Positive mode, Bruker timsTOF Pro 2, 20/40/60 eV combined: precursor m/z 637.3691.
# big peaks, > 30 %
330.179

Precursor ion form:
[2M+Na]+
Best-fit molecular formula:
C16H25N3O3
Major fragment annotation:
330.179 C16H25N3NaO3+
